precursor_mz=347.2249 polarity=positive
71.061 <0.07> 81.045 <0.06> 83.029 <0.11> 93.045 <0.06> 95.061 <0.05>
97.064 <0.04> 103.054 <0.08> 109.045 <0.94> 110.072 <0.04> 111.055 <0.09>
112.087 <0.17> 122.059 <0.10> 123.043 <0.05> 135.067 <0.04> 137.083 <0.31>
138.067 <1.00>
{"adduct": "[M+H]+", "formula": "C19H27FN4O", "fragments": "138.067 C6H8N3O+, 137.083 C6H9N4+, 109.045 C7H6F+", "name": "5-amino-N-ethyl-N-[1-(4-fluorophenyl)-3-methylbutan-2-yl]-1,3-dimethyl-1H-pyrazole-4-carboxamide", "smiles": "CCN(C(=O)c1c(C)nn(C)c1N)C(Cc1ccc(F)cc1)C(C)C", "instrument": "Bruker timsTOF Pro 2", "collision_energy": "60 eV", "ccs": "180.0"}
